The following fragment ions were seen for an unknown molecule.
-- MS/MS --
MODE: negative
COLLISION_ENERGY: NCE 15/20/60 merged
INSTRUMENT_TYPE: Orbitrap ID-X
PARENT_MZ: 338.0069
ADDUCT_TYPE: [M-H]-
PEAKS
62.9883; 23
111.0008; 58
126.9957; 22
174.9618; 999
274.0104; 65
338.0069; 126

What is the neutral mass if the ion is [M-H]-? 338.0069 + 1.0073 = 339.0142 Da.
Elemental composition C12H12ClF2NO4S (-0.6 ppm, RDBE 6), picked from 58 formulas within 5 ppm.
Reading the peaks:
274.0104 C11H10ClFNO2S-, loss of CHFO2
111.0008 C6H4Cl-, loss of C6H7F2NO4S
Fragment-to-structure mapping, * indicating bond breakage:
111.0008 *c1cccc(Cl)c1
Candidate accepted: O=C(O)C1CCN(S(=O)(=O)c2cccc(Cl)c2)CC1(F)F, C12H12ClF2NO4S.
